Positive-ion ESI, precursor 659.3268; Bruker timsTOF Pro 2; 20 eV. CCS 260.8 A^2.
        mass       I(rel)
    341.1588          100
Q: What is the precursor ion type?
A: [2M+Na]+
Q: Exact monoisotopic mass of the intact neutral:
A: 318.1692
Q: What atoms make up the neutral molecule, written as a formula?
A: C16H22N4O3
Q: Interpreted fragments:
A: 341.1588 C16H22N4NaO3+
Q: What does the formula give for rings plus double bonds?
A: 8
